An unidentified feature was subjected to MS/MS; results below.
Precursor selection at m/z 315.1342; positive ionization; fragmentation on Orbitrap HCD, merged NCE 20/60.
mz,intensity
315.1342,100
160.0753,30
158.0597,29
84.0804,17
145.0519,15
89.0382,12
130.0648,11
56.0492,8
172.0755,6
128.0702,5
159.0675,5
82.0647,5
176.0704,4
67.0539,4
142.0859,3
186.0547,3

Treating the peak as [M+H]+ leaves a neutral of 315.1342 - 1.0073 = 314.1269 Da.
Candidates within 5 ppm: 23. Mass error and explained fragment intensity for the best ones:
C8H20FN6O4P +0.5 ppm, 92%
C17H18N2O4 +0.8 ppm, 100%
C10H18N8O2S -1.3 ppm, 96%
C11H19N6O3P +4.1 ppm, 98%
Most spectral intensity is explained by C17H18N2O4; it sits at +0.8 ppm with RDBE 10.
Main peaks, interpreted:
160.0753 C10H10NO+, loss of C7H9NO3
158.0597 C10H8NO+, loss of C7H11NO3
145.0519 C9H7NO+, loss of C8H12NO3
130.0648 C9H8N+, loss of C8H11NO4
84.0804 C5H10N+, loss of C12H9NO4; tetrahydropyridinium (piperidine type)
For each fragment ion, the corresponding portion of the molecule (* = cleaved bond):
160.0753 *c1cc(=O)c2ccccc2n1C
158.0597 *c1cc(=O)c2ccccc2n1C
145.0519 *c1cc(=O)c2ccccc2n1*
84.0804 *C1CCCN(*)C1
This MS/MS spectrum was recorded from Cn1c(C(=O)N2CCCC(C(=O)O)C2)cc(=O)c2ccccc21, which has the formula C17H18N2O4.
